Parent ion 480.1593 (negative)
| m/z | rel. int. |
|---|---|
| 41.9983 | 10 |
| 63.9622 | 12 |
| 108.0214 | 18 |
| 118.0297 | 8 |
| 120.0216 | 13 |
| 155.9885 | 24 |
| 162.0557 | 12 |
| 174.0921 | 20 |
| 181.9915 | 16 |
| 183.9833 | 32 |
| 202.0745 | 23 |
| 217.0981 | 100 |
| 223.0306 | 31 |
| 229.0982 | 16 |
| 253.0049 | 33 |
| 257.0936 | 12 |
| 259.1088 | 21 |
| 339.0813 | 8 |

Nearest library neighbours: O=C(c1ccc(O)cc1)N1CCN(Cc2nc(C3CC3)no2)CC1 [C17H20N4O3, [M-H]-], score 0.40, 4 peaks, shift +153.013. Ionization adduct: [M-H]-. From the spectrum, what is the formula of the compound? C25H27N3O5S. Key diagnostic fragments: 41.9983 = cyanate. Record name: N-(3-ETHYL-4-{4-METHOXY-3-[(4-PHENYL-1,2,3,6-TETRAHYDROPYRIDIN-1-YL)SULFONYL]PHENYL}-1,2-OXAZOL-5-YL)ACETAMIDE. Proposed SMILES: CCc1noc(NC(C)=O)c1-c1ccc(OC)c(S(=O)(=O)N2CC=C(c3ccccc3)CC2)c1. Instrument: Orbitrap ID-X. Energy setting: NCE 45%.
